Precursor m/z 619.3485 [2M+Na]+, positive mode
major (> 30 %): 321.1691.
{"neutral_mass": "298.1794", "formula": "C17H22N4O", "rdbe": "9", "instrument": "Bruker timsTOF Pro 2", "collision_energy": "40 eV", "ccs": "272.1"}
